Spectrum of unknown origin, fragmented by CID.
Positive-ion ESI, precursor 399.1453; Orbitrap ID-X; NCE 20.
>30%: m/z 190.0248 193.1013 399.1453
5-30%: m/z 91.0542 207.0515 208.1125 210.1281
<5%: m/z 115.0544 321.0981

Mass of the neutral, [M+H]+ basis: 399.1453 - 1.0073 = 398.1380 Da
Exam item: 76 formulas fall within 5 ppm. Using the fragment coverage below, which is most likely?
C23H18N4O3 +0.3 ppm, 100%
C21H20F2N4S +0.9 ppm, 100%
C13H16F2N10O3 +1.3 ppm, 100%
C11H18F4N10S +1.9 ppm, 100%
C15H22N6O5S +2.0 ppm, 100%
Tie-break: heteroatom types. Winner C23H18N4O3 (+0.3 ppm, RDBE 17); runner-up C21H20F2N4S needs more element kinds.
Observed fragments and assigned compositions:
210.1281 C15H16N+, loss of C8H3N3O3
208.1125 C15H14N+, loss of C8H5N3O3
207.0515 C8H7N4O3+, loss of C15H12
193.1013 C15H13+, loss of C8H6N4O3
190.0248 C8H4N3O3+, loss of C15H15N
91.0542 C7H7+, loss of C16H12N4O3; benzyl/tropylium
Fragment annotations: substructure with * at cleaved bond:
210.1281 *N1Cc2ccccc2C(c2ccccc2)C1
208.1125 *N1Cc2ccccc2C(c2ccccc2)C1
207.0515 *N(*)C(=O)c1cnc2[nH]c(=O)[nH]c(=O)c2c1
193.1013 *Cc1ccccc1C(C*)c1ccccc1
Match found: C23H18N4O3 / O=C(c1cnc2[nH]c(=O)[nH]c(=O)c2c1)N1Cc2ccccc2C(c2ccccc2)C1
